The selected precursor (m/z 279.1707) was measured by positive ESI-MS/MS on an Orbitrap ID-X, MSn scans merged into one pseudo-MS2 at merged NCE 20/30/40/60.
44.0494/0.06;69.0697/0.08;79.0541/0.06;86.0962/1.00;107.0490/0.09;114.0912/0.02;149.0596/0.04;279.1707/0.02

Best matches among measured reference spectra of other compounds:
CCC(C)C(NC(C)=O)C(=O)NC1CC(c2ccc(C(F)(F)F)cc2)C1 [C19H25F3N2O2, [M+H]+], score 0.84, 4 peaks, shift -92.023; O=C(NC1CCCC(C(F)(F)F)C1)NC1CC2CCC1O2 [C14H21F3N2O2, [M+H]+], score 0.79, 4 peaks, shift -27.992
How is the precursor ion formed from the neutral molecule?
[M+H]+
Neutral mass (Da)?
278.1630
Which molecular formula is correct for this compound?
C15H22N2O3
Note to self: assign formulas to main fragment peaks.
149.0596 C9H9O2+, 86.0962 C5H12N+, 79.0541 C6H7+, 69.0697 C5H9+, 44.0494 C2H6N+
Please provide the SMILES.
c1ccccc1C(CC(=O)O)NC(=O)C(N)(CC)CC
Structure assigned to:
3-(2-amino-2-ethylbutanamido)-3-phenylpropanoic acid
